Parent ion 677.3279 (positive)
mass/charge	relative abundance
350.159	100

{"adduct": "[2M+Na]+", "formula": "C17H21N5O2", "instrument": "Bruker timsTOF Pro 2", "collision_energy": "20 eV", "ccs": "256.2"}
